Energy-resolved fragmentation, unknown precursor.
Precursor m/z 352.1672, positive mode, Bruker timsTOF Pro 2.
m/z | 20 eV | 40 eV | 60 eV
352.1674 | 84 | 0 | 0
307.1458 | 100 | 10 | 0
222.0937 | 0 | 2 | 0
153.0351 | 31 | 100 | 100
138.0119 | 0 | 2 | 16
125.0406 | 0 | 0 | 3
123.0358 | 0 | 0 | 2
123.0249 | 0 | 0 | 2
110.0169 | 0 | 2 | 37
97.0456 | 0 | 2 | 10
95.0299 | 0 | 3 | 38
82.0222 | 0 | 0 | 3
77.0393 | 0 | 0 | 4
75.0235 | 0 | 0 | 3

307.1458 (C16H20FN2O3+) is most intense at low collision energy but is overtaken by 153.0351 (C8H6FO2+) at high collision energy.
Adduct: [M+H]+
Formula: C17H22FN3O4
Smiles: COc1ccc(F)cc1C(=O)N1CCN(C2(C(N)=O)CCOC2)CC1
